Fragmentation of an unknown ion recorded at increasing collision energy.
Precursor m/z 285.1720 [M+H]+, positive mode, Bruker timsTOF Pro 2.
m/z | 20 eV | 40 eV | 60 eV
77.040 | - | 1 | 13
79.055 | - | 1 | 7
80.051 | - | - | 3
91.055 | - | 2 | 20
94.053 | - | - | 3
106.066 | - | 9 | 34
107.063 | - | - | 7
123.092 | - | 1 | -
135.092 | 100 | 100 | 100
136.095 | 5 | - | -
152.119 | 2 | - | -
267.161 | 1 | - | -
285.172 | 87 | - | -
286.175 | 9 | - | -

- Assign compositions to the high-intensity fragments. 135.092 C8H11N2+; 106.066 C7H8N+; 91.055 C7H7+; 77.040 C6H5+
- Chemical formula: C16H20N4O
- What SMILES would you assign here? O=C(CCc1ccncc1)NCc1cc2n(n1)CCCC2
